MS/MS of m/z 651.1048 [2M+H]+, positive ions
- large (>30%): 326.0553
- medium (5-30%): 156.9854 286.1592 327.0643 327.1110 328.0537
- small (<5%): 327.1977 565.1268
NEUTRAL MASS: 325.0493
FORMULA: C13H12ClF4NO2
PRECURSOR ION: C26H25Cl2F8N2O4+
RDBE: 6
INSTRUMENT: Bruker timsTOF Pro 2
COLLISION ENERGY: stepped 20/40/60 eV
CCS: 228.1
